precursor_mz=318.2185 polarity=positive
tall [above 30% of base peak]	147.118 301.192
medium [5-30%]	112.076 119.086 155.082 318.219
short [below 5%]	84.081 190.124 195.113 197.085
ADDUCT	[M+H]+
NEUTRAL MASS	317.2103
FORMULA	C18H27N3O2
FRAGMENTS	301.192 C18H25N2O2+; 155.082 C7H11N2O2+; 147.118 C11H15+; 119.086 C9H11+; 112.076 C6H10NO+; 84.081 C5H10N+
SMILES	Cc1ccc(CC(C)NC(=O)C2CCCN(C(N)=O)C2)c(C)c1
INSTRUMENT	Bruker timsTOF Pro 2
COLLISION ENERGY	20 eV
CCS	173.1
